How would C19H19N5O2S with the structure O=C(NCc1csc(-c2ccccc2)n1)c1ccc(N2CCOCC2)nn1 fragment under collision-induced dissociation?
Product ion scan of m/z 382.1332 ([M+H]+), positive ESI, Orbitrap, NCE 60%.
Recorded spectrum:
```
44.9794 (12)
70.9949 (100)
104.0493 (26)
136.0756 (13)
147.0262 (4)
164.0705 (13)
174.0371 (95)
```
